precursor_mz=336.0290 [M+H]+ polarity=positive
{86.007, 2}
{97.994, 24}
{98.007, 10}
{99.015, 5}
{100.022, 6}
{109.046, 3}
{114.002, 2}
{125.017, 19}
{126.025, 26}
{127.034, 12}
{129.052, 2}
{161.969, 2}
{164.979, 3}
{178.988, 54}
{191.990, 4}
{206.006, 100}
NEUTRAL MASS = 335.0210
FORMULA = C11H11F2N3O3S2
FRAGMENTS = 126.025 C5H6N2S+
RDBE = 7
SMILES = NS(=O)(=O)c1cnc(NCCOc2ccc(F)c(F)c2)s1
INSTRUMENT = Bruker timsTOF Pro 2
COLLISION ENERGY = 40 eV
CCS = 176.8
